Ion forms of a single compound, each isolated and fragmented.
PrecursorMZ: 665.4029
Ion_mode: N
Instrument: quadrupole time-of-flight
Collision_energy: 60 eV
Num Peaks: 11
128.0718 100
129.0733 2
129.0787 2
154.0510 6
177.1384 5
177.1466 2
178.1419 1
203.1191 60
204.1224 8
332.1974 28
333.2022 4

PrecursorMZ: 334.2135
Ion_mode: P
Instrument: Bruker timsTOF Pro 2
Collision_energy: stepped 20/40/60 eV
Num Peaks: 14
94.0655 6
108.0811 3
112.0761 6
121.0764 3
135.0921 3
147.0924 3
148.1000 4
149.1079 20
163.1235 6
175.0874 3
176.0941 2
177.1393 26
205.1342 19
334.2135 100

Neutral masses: 333.2051 from 665.4029 as [2M-H]-; 333.2062 from 334.2135 as [M+H]+.
1. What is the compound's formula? C18H27N3O3
2. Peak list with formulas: from the [M+H]+ precursor, 205.1342 C12H17N2O+; 177.1393 C11H17N2+; 163.1235 C10H15N2+; 149.1079 C9H13N2+; 112.0761 C6H10NO+
3. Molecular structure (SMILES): CCC(C)c1nc(C)c(CC(=O)NC2CCC(C(=O)O)C2)c(C)n1
